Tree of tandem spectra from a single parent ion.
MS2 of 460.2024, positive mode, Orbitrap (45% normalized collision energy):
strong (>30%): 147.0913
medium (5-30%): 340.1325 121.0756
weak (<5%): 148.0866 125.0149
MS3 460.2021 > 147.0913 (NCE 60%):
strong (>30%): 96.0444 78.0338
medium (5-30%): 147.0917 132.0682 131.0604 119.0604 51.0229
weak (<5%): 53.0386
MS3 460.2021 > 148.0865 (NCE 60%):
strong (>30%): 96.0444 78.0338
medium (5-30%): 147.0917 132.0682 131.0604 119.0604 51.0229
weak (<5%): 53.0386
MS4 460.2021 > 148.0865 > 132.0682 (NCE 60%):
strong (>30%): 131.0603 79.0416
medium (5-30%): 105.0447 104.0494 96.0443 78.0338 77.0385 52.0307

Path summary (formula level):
C25H27ClN7+ -(C16H16ClN5)-> C9H11N2+
C25H27ClN7+ -(C17H17ClN4)-> C8H10N3+ -(H2N)-> C8H8N2+
Question: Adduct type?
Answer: [M+H]+
Question: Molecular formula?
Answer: C25H26ClN7
Question: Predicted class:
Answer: Organoheterocyclic compounds > Diazinanes > Piperazines
Question: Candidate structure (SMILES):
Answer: Clc1ccc(Cc2nc3nc4c(c(N5CCN(c6ccccn6)CC5)n3n2)CCCC4)cc1
Question: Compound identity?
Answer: 1-{2-[(4-CHLOROPHENYL)METHYL]-5H,6H,7H,8H-[1,2,4]TRIAZOLO[3,2-B]QUINAZOLIN-9-YL}-4-(PYRIDIN-2-YL)PIPERAZINE
